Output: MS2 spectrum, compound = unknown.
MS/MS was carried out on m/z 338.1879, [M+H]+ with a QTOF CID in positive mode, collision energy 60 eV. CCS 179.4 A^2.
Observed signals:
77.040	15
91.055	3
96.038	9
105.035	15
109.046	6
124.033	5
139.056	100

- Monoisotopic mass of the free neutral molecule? 337.1802
- Precursor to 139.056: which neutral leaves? C9H17N3O2
- Any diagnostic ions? 109.046 = fluorobenzyl
- Molecular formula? C17H24FN3O3
- SMILES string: c1cc(CN(C)CC(=O)N2CCC(C(N)=O)CC2)cc(F)c1OC
- Which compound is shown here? 1-(2-{[(3-fluoro-4-methoxyphenyl)methyl](methyl)amino}acetyl)piperidine-4-carboxamide
